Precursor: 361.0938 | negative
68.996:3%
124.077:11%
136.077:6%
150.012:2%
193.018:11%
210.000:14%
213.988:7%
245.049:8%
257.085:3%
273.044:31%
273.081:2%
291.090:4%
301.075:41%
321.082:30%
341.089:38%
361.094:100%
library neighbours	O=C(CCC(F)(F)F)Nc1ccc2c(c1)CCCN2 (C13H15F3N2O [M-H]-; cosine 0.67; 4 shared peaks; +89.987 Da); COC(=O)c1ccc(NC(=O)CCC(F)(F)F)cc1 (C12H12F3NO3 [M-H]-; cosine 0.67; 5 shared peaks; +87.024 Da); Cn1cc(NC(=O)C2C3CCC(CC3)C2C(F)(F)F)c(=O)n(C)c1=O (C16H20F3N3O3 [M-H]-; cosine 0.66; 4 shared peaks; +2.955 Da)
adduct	[M-H]-
candidate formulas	C16H18ClF3N2O2 (+0.5 ppm), C19H20ClFN2S (-2.5 ppm), C15H21F2N2O2PS (-5.2 ppm), C11H21ClF2N4O3S (+5.5 ppm); 119 CHNOPSFCl formulas within 10 ppm
formula	C16H18ClF3N2O2
fragments	341.089 C16H16ClF2N2O2-, 321.082 C16H15ClFN2O2-, 301.075 C16H14ClN2O2-, 210.000 C9H4ClFN2O-, 124.077 C7H10NO-
groups	alcohol, urea, benzene ring, pyrrolidine, trifluoromethyl, aryl chloride
smiles	O=C(NC(c1ccc(Cl)cc1)C(F)(F)F)N1CCC2CCC(O)C21
instrument	Bruker timsTOF Pro 2
collision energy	20/40/60 eV combined
ccs	179.6
